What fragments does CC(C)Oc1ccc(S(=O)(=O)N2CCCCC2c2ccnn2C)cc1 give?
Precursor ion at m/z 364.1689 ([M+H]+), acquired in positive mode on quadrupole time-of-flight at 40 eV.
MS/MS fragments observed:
m/z 83.062 0.27 | 93.034 0.16 | 109.029 0.09 | 150.104 0.15 | 156.996 1.00 | 164.119 0.03 | 199.043 0.39 | 282.117 0.13.
